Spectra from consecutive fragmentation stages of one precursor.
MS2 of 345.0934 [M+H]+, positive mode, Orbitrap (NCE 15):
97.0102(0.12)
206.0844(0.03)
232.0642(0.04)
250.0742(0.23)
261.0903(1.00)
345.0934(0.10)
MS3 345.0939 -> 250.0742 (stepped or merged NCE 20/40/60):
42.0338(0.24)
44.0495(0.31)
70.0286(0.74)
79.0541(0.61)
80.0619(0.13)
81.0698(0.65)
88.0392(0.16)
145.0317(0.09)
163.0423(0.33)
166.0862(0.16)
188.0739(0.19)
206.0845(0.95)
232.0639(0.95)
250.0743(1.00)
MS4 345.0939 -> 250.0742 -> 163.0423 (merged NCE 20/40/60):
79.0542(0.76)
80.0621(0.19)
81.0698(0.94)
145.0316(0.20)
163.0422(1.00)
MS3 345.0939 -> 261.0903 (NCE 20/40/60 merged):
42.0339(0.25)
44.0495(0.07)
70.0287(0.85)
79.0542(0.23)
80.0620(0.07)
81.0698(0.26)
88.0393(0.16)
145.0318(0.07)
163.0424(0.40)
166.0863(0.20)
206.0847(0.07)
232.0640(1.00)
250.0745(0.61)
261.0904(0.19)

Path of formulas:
C14H21N2O4S2+ -(C4H4S)-> C10H17N2O4S+
Q: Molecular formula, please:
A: C14H20N2O4S2
Q: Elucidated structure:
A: C1CN(C(=O)NCc2cccs2)CC2(CCS(=O)(=O)CC2)O1
